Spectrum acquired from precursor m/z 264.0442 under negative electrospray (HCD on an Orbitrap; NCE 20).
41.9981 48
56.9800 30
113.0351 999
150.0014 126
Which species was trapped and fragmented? [M-H]-. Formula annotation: C11H11N3O3S. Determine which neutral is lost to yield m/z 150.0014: C4H6N2O2. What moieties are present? amide, furan, thiazole. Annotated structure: CNC(=O)CNC(=O)c1cnc(-c2ccco2)s1.
